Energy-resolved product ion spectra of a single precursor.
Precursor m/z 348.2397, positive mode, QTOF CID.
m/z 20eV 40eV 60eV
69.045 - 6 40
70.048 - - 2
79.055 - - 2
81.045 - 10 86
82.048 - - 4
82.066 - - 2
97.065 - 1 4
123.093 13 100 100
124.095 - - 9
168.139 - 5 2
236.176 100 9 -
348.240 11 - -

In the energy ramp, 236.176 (C13H22N3O+) starts as the base peak and 123.093 (C7H11N2+) ends as it.
adduct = [M+H]+
fragments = 236.176 C13H22N3O+; 123.093 C7H11N2+; 81.045 C4H5N2+; 69.045 C3H5N2+
formula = C18H29N5O2
smiles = CC(CCn1cccn1)NC(c1nc(C(C)C)no1)C1CCOCC1
